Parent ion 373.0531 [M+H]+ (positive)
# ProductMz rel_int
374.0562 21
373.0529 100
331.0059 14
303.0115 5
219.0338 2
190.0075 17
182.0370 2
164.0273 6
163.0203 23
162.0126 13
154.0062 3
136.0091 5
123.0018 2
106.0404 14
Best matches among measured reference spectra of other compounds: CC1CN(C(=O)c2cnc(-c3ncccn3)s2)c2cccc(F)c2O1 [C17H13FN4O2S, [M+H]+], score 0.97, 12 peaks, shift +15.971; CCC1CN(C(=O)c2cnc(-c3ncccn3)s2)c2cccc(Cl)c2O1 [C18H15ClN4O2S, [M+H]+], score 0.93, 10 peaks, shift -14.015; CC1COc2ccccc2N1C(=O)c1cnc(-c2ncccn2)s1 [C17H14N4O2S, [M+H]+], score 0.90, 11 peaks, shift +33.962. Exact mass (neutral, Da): 372.0448. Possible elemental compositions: C17H13ClN4O2S (+2.8 ppm), C19H10F2O6 (+3.4 ppm), C24H14Cl2 (-3.8 ppm), C20H11F3O2S (+7.1 ppm); 191 CHNOPSFCl formulas within 10 ppm. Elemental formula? C17H13ClN4O2S. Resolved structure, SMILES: CC1CN(C(=O)c2cnc(-c3ncccn3)s2)c2cccc(Cl)c2O1. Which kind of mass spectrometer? Bruker timsTOF Pro 2. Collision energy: stepped 20/40/60 eV. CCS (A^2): 183.7.
